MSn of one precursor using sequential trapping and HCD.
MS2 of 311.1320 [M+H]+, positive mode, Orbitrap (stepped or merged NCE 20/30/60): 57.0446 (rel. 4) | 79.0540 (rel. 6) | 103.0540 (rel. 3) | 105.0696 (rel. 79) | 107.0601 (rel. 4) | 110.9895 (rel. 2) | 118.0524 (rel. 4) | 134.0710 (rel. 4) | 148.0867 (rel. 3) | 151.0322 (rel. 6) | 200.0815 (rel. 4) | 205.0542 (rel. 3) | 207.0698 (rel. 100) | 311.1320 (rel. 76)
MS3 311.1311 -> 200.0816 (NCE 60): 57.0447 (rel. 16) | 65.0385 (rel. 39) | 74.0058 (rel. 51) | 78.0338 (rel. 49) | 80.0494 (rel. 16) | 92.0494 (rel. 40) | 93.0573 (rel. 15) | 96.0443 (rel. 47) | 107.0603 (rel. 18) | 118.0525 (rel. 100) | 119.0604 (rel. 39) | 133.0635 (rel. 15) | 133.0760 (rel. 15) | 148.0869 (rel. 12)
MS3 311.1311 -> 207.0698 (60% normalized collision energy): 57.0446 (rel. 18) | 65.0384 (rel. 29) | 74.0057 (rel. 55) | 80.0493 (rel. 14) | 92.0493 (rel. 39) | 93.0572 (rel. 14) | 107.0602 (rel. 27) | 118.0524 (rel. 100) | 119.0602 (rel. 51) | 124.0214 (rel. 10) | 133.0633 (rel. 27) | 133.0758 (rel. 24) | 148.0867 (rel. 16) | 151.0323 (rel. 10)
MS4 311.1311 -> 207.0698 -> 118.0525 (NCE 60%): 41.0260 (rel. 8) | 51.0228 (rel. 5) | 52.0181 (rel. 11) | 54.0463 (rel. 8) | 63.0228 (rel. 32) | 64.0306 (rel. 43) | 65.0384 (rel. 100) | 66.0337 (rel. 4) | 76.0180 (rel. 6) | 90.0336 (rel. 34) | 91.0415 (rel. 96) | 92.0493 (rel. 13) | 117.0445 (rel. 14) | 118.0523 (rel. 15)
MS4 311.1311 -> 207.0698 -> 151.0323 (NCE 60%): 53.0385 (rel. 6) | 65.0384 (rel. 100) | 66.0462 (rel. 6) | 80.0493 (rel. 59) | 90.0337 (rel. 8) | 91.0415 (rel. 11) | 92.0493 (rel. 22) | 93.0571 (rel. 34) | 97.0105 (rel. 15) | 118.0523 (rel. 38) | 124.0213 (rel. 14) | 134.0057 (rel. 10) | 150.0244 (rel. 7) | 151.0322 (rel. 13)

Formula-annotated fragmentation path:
C17H19N4S+ -(C8H8)-> C9H11N4S+ -(C2H4N2)-> C7H7N2S+
1. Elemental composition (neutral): C17H18N4S
2. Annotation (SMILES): Cc1ccc(CSc2nnc(-c3ccc(N)cc3)n2C)cc1
